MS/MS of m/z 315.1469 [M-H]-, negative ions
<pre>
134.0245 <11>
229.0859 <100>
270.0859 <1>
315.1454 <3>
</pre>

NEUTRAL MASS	316.1535
FORMULA	C16H20N4O3
PRECURSOR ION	C16H19N4O3-
FRAGMENTS	134.0245 C7H4NO2-
GROUPS	amide, benzene ring, pyrazole
SMILES	CN(C)C(=O)COc1ccc(NC(=O)CCn2cccn2)cc1
INSTRUMENT	Bruker timsTOF Pro 2
COLLISION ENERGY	20 eV
CCS	185.2
